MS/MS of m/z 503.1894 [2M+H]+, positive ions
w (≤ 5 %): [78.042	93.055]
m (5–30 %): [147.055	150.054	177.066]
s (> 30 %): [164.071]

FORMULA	C11H13N3O4
PRECURSOR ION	C22H27N6O8+
GROUPS	ester, amide, imide, methoxy, aniline nitrogen, urea, benzene ring
SMILES	COC(=O)c1cccc(NCC(=O)NC(N)=O)c1
INSTRUMENT	Bruker timsTOF Pro 2
COLLISION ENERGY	60 eV
CCS	216.5
